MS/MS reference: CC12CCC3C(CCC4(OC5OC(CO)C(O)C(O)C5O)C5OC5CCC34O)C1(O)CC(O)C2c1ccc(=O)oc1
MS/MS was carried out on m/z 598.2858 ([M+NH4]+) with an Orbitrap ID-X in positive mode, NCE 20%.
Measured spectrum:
Major: 419.207 [C23H31O7+]	383.186 [C23H27O5+]	401.197 [C23H29O6+]	365.175 [C23H25O4+]
Moderate: 347.165 [C23H23O3+]	581.261 [C29H41O12+]
